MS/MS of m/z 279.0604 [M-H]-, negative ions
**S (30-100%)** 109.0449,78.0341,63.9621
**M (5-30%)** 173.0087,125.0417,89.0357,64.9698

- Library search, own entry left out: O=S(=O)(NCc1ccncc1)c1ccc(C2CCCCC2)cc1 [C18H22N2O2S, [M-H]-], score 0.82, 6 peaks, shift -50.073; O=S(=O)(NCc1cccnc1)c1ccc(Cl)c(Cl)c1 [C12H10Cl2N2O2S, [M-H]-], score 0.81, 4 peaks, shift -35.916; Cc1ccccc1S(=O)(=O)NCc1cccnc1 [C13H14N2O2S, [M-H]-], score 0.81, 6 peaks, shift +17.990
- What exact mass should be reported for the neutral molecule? 280.0682
- Neutral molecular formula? C13H13FN2O2S
- Structural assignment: S(=O)(=O)(NCc1cccnc1)c1ccc(F)c(C)c1
- Instrument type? Bruker timsTOF Pro 2
- CE: 60 eV
- Collision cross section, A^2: 164.0
